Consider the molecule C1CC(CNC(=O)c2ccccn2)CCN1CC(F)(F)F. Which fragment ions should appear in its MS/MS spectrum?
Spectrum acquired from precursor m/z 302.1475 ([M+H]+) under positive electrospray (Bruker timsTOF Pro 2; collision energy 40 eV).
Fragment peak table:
(78.035,14%)
(106.030,11%)
(112.038,10%)
(126.053,14%)
(135.056,5%)
(138.053,7%)
(180.100,100%)
CCS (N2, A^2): 161.3
